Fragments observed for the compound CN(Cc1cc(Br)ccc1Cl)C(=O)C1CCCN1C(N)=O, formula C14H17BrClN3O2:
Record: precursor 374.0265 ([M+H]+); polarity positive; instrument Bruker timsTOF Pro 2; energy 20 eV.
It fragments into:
high, >30%	113.0716 [C5H9N2O+],141.0664 [C6H9N2O2+],235.9666
mid, 5-30%	70.0652 [C4H8N+],202.9269 [C7H5BrCl+],233.9685 [C8H10BrClN+],331.0208 [C13H17BrClN2O+],333.0194,356.9980 [C14H15BrClN2O2+]
low, <5%	68.0493 [C4H6N+]
Ion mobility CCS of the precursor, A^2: 175.6
